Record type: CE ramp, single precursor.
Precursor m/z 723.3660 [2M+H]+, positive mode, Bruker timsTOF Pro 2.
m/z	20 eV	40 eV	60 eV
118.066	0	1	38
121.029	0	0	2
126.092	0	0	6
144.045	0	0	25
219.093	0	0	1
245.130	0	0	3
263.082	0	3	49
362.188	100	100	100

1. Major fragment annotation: 362.188 C22H24N3O2+; 263.082 C16H11N2O2+; 144.045 C9H6NO+; 118.066 C8H8N+
2. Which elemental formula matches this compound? C22H23N3O2
3. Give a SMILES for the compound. CC1CCN(C(=O)c2ccc(NC(=O)c3cc4ccccn4c3)cc2)CC1
